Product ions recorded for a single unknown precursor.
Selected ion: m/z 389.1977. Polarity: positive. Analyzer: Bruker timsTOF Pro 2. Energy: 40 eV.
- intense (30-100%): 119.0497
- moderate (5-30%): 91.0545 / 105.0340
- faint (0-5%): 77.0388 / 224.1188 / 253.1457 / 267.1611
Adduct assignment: [M+H]+
Annotated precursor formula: C23H25N4O2+
Peak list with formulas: 119.0497 C8H7O+; 105.0340 C7H5O+; 91.0545 C7H7+
Do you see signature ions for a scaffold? 105.0340 = benzoyl
Elemental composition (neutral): C23H24N4O2
Output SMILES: Cc1ccccc1C(=O)N1CCCC(c2n[nH]cc2NC(=O)c2ccccc2)C1
